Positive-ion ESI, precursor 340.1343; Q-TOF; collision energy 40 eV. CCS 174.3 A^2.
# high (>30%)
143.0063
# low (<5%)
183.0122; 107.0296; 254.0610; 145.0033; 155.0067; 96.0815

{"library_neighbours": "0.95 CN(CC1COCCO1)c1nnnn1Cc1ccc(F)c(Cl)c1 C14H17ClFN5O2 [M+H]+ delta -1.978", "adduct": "[M+H]+", "neutral_mass": "339.1262", "candidate_formulas": "C12H20ClF2N5O2 (-1.0 ppm), C15H19ClFN5O (+2.4 ppm), C14H19FN5O2P (+2.9 ppm), C18H17F4NO (+7.1 ppm); 55 CHNOPSFCl formulas within 10 ppm", "formula": "C15H19ClFN5O", "fragments": "143.0063 C7H5ClF+", "groups": "methoxy, benzene ring, piperidine, aryl fluoride, aryl chloride", "smiles": "c1(Cn2nnnc2N2CCCC(COC)C2)ccc(F)c(Cl)c1"}
